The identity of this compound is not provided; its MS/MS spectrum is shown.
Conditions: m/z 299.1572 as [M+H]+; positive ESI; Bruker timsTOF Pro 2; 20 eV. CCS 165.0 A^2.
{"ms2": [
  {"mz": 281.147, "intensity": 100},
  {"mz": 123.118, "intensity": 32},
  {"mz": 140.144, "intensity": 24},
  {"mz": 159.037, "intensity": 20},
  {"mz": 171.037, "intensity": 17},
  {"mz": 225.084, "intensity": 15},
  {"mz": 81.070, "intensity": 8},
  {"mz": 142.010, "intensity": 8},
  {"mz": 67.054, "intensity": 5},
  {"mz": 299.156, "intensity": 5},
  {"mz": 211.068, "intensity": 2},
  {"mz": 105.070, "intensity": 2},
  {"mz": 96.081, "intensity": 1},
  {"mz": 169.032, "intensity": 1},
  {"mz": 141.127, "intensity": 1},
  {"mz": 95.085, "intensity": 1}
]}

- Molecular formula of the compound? C15H20F2N2O2
- Structure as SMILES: C1(CO)(CC(C)C)CCCN1C(=O)c1ncc(F)cc1F
